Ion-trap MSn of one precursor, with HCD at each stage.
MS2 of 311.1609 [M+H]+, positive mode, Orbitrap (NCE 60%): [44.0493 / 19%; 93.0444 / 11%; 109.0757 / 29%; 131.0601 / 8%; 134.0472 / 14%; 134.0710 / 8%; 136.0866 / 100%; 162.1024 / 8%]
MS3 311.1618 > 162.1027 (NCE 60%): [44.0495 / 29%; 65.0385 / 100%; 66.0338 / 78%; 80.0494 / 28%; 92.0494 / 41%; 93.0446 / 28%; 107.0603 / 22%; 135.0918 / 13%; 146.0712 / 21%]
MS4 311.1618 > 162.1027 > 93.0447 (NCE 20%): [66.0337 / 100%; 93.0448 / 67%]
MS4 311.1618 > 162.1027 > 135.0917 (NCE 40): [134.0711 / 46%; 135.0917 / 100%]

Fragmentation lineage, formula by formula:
C16H19N6O+ -(C7H7N3O)-> C9H12N3+ -(C4H7N)-> C5H5N2+
C16H19N6O+ -(C7H7N3O)-> C9H12N3+ -(CHN)-> C8H11N2+
Q: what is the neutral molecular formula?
C16H18N6O
Structure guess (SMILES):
Cc1cncnc1N1CCN(c2cccc3[nH]c(=O)[nH]c23)CC1
